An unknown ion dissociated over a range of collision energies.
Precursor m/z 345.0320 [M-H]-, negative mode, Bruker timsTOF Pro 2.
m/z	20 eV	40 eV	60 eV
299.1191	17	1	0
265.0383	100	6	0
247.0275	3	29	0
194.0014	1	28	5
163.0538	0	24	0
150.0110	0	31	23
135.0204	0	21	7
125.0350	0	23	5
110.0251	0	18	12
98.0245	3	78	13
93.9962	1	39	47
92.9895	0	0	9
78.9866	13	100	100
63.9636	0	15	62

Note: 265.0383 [C12H10ClN2O3-] is the top peak at low CE, replaced by 78.9866 [CH3O2S-] once the energy is high.
- Fragment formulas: 265.0383 C12H10ClN2O3-; 247.0275 C12H8ClN2O2-; 194.0014 C9H5ClNO2-; 150.0110 C8H5ClN-; 125.0350 C5H5N2O2-; 110.0251 C5H4NO2-; 98.0245 C4H4NO2-; 78.9866 CH3O2S-
- Give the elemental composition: C13H15ClN2O5S
- Structure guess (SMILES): O=C(CNC(=O)c1ccccc1Cl)NC1CS(=O)(=O)CC1O
